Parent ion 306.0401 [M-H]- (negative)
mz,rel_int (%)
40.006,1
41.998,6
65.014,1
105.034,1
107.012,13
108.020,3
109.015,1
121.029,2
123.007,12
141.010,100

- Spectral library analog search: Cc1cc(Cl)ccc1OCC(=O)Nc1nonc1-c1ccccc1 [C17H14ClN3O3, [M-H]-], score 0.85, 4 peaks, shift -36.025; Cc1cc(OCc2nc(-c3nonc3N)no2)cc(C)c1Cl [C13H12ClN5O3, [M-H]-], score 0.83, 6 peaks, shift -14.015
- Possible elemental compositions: C12H10ClN5O3 (+0.5 ppm), C12H9F4NO4 (+2.0 ppm), C10H14FN3O3S2 (+4.3 ppm), C10H9N7O3S (-4.5 ppm), C10H15ClN3O4P (-4.9 ppm); 35 CHNOPSFCl formulas within 5 ppm
- Formula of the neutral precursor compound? C12H10ClN5O3
- Notes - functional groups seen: benzene ring, aryl chloride
- Output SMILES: c1(C)cc(Cl)ccc1OCc1nc(-c2nonc2N)no1
- Record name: 4-{5-[(4-chloro-2-methylphenoxy)methyl]-1,2,4-oxadiazol-3-yl}-1,2,5-oxadiazol-3-amine
- Which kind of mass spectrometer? Orbitrap ID-X
- Energy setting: 60% (normalized)
